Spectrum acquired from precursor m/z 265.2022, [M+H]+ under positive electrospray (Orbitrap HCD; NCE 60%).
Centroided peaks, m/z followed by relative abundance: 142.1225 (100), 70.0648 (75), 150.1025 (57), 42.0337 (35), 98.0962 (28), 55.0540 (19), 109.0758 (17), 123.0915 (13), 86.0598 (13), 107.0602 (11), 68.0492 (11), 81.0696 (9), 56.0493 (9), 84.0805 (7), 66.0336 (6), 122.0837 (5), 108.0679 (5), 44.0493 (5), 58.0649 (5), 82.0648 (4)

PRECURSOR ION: C14H25N4O+
FRAGMENTS: 150.1025 C8H12N3+, 142.1225 C8H16NO+, 70.0648 C4H8N+
FORMULA: C14H24N4O
SMILES: Cc1cc(NCCN2CCOC(C)(C)C2)nc(C)n1
